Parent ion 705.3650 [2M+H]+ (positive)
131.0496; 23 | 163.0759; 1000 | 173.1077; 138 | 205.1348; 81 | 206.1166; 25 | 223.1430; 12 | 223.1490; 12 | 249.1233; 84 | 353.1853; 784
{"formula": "C21H24N2O3", "smiles": "COc1c(C)cc(C(=O)N2CCNC(=O)CC2c2ccccc2)cc1C", "instrument": "Bruker timsTOF Pro 2", "collision_energy": "20/40/60 eV combined", "ccs": "264.9"}
